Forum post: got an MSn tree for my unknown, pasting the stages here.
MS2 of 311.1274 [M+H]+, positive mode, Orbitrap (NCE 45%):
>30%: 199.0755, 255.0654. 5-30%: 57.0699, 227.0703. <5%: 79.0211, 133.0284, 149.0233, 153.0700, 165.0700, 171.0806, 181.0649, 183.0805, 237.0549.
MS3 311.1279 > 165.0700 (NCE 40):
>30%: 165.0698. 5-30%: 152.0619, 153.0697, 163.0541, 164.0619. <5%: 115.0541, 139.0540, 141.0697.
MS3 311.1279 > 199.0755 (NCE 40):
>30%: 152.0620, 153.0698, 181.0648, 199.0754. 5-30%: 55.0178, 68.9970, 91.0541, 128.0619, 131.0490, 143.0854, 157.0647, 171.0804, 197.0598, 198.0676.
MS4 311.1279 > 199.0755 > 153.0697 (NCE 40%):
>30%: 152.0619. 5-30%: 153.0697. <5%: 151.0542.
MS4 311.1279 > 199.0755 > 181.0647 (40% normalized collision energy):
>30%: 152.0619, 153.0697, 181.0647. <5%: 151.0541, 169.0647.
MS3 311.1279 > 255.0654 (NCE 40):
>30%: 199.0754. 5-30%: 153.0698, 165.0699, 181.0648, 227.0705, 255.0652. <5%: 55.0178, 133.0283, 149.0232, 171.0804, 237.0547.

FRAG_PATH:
C19H19O4+ -(C4H8)-> C15H11O4+
1. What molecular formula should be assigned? C19H18O4
2. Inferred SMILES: CCCCOc1ccc(-c2cc3ccc(O)cc3oc2=O)cc1
